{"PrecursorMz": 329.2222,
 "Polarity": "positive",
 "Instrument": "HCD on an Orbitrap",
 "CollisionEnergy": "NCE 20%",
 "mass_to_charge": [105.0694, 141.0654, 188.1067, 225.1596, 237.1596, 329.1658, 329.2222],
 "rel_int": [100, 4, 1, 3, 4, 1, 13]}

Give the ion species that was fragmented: [M+H]+. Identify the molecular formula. C20H28N2O2. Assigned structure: Cc1ccc(CN2CC(C(=O)NC3CCCCCC3)CC2=O)cc1.
